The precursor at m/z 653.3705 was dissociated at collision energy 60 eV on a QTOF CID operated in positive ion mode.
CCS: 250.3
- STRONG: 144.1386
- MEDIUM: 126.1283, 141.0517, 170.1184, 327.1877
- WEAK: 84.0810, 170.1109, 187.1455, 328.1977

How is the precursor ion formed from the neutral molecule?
[2M+H]+
Formula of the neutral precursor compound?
C17H24F2N2O2
What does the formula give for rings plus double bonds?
6
Connectivity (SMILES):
CCC1(CO)CCN(C(=O)NC(C)c2ccc(F)cc2F)CC1
